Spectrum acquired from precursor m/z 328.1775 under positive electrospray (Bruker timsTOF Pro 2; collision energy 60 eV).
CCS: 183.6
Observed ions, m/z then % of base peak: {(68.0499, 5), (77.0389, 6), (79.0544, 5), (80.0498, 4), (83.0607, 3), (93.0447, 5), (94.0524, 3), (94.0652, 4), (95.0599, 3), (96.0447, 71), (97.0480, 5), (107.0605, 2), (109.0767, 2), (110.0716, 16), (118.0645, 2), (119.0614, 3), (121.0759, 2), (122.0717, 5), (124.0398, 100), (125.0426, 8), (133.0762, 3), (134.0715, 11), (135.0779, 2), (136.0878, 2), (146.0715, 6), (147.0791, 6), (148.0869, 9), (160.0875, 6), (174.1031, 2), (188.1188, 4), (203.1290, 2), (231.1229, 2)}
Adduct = [M+H]+
Neutral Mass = 327.1695
Formula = C17H21N5O2
Smiles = CCc1nc(C(=O)N2CC3CCC(C2)N3c2cc(C)ncn2)co1
